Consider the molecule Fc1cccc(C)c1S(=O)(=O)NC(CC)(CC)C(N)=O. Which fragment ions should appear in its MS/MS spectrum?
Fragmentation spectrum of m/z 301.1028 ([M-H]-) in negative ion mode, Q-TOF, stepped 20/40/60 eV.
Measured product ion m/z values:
(77.9661 16) <NO2S->
(89.0400 11) <C7H5->
(109.0464 30) <C7H6F->
(120.0448 9)
(124.0567 13)
(131.0609 7)
(168.0126 12) <C7H6NO2S->
(173.0091 13) <C7H6FO2S->
(188.0190 65) <C7H7FNO2S->
(195.0234 6)
(217.1346 10)
(237.1414 7)
(252.0575 7) <C11H12N2O3S->
(253.1025 27)
(281.0973 75) <C13H17N2O3S->
(301.1036 100) <C13H18FN2O3S->
